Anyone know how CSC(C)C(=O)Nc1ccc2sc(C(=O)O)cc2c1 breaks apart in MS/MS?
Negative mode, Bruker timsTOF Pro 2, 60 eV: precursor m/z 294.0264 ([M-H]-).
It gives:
120.0030/44 | 133.9917/3 | 147.0149/100 | 148.0255/30 | 187.0118/51
Ion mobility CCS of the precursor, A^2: 270.2
